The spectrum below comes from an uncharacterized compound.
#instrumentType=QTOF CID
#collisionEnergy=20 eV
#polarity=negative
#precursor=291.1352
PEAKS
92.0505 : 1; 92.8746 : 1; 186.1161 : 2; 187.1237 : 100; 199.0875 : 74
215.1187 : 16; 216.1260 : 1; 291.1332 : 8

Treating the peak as [M-H]- leaves a neutral of 291.1352 + 1.0073 = 292.1425 Da.
23 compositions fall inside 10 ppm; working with C15H20N2O4 (+0.6 ppm; RDBE 7).
Which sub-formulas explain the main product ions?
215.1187 C13H15N2O-, loss of C2H4O3
199.0875 C12H11N2O-, loss of C3H8O3
187.1237 C12H15N2-, loss of C3H4O4
Match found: C15H20N2O4 / CCc1cccnc1C(=O)N1CCCC1(COC)C(=O)O
